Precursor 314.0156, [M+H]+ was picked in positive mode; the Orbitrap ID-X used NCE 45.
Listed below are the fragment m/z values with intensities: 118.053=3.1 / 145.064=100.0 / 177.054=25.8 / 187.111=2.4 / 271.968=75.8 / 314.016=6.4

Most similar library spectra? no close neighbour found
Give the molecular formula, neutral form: C11H12IN3
MS2 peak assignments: 271.968 C8H7IN3+, 145.064 C8H7N3+
Compound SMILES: CC(C)Nc1ncnc2ccc(I)cc12
